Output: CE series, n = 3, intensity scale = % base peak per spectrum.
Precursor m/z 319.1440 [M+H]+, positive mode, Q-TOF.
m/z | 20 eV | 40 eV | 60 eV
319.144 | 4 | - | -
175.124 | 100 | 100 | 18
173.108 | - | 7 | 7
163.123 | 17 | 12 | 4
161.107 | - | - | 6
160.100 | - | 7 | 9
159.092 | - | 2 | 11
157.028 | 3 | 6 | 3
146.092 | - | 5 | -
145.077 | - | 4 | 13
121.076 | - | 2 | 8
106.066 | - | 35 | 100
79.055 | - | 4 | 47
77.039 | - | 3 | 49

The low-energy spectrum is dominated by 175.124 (C11H15N2+), the high-energy spectrum by 106.066 (C7H8N+).
1. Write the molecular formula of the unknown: C15H19ClN6
2. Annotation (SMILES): Cc1ccc(CNc2ncnc(N)c2Cl)c(N2CCCC2)n1
